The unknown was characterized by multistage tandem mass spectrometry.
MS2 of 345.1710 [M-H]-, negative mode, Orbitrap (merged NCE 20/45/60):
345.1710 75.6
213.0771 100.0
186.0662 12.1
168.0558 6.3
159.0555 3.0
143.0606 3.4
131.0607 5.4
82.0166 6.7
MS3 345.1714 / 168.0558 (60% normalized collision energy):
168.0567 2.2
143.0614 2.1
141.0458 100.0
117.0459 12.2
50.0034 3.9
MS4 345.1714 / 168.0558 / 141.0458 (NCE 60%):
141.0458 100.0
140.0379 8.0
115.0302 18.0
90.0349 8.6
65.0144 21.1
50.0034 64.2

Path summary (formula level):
C21H21N4O-, minus C11H15NO gives C10H6N3-, minus CHN gives C9H5N2-
- Give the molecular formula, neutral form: C21H22N4O
- Inferred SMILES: CC(CCc1ccccc1)N1CC(O)=C(c2nc3ccccc3[nH]2)C1=N
